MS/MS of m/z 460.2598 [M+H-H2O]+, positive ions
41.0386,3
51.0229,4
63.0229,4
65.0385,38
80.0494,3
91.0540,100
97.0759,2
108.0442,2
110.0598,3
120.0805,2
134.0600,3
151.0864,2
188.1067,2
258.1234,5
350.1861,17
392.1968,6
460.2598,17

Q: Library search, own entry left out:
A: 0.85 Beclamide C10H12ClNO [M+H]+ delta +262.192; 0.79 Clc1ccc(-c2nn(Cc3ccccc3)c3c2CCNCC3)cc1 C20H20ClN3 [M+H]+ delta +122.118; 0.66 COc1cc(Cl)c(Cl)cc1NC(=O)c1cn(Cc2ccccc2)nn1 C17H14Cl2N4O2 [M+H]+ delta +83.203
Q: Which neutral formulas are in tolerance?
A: C28H35N3O4 (+0.7 ppm), C23H44ClN3OS2 (+3.5 ppm), C14H40N9O5PS (+4.2 ppm); 62 CHNOPSFCl formulas within 5 ppm
Q: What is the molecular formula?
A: C28H35N3O4
Q: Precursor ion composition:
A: C28H34N3O3+
Q: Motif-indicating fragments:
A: 91.0540 = benzyl/tropylium
Q: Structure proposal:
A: COc1ccc(C(=O)N(C2CCCC2)C2(C(=O)NCc3ccccc3)CCN(C(C)=O)CC2)cc1
Q: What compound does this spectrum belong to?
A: 1-ACETYL-N-BENZYL-4-(N-CYCLOPENTYL4-METHOXYBENZAMIDO)PIPERIDINE-4-CARBOXAMIDE
Q: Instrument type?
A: Orbitrap ID-X, MSn scans merged into one pseudo-MS2
Q: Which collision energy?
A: stepped or merged NCE 20/40/45/60
